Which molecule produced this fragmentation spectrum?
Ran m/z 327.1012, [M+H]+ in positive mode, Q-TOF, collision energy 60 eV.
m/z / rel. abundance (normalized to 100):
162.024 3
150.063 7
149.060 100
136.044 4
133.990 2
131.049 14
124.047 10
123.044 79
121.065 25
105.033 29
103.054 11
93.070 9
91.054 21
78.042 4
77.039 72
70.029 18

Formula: C14H18N2O5S
Smiles: O=C(NCc1ccc2c(c1)OCCO2)N1CCS(=O)(=O)CC1
